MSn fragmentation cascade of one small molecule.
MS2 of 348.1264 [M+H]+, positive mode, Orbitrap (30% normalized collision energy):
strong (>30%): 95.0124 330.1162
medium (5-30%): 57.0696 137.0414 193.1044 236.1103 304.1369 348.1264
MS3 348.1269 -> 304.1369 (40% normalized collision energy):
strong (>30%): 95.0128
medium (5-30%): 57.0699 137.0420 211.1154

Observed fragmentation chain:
C18H22NO4S+ -(CO2)-> C17H22NO2S+
FORMULA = C18H21NO4S
SMILES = C1CC(C(C)(C)C)Cc2sc(NC(=O)c3ccco3)c(C(=O)O)c21
NAME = CaCCinh-A01
